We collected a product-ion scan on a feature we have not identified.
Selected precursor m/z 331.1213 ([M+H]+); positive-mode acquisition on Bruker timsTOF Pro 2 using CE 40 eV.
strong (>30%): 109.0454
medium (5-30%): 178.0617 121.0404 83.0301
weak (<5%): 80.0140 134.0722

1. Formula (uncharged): C16H15FN4O3
2. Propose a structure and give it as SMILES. Cc1c(C#N)c(=O)n(CC(=O)NCc2ccc(F)cc2)c(=O)n1C
